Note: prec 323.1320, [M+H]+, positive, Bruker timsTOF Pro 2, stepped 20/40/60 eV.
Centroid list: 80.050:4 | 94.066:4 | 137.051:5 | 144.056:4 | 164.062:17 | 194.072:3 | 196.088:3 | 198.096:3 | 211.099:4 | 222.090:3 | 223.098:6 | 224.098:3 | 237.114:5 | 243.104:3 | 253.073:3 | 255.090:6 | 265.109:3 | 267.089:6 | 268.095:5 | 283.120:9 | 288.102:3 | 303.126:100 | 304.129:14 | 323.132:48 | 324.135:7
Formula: C15H16F2N4O2
Smiles: CC(C)c1nc(C=Cc2cn(C)nc2C(F)F)ncc1C(=O)O
